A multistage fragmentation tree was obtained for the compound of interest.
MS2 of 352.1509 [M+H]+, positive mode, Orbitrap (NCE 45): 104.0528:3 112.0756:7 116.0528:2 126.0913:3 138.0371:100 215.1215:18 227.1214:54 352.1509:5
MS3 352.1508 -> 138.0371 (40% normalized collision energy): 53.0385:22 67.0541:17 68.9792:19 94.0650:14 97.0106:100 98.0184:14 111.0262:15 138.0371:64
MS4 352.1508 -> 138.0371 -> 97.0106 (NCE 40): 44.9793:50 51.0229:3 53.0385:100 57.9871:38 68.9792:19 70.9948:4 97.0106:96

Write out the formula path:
C17H26N3OS2+ -(C10H18N2OS)-> C7H8NS+ -(C2H3N)-> C5H5S+
formula	C17H25N3OS2
smiles	O=C(C1CCCN(Cc2nc3c(s2)CCC3)C1)N1CCSCC1
